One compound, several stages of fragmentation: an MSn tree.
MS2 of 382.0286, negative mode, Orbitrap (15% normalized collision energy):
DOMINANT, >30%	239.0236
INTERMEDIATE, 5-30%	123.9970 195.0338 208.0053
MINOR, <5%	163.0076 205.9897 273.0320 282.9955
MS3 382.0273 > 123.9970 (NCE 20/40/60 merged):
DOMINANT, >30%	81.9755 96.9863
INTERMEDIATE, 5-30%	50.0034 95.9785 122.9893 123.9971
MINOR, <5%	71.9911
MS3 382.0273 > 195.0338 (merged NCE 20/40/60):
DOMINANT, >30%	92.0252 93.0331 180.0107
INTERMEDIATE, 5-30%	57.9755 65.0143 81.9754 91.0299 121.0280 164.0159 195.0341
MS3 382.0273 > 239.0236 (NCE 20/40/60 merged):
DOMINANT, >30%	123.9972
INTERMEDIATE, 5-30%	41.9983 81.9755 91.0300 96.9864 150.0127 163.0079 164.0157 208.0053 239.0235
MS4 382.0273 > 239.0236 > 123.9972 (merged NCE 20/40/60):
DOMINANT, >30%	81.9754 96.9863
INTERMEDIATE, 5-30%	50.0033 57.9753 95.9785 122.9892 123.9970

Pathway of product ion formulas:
C13H12N5O5S2- -(C9H10N2O5S)-> C4H2N3S-
C13H12N5O5S2- -(C5H5NO2S)-> C8H7N4O3S- -(C4H5NO3)-> C4H2N3S-
Precursor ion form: [M-H]-. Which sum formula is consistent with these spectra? C13H13N5O5S2. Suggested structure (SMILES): CON=C(C(=O)NC1C(=O)N2C(C(=O)O)=CCSC12)c1csc(N)n1. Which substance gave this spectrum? ceftizoxime.
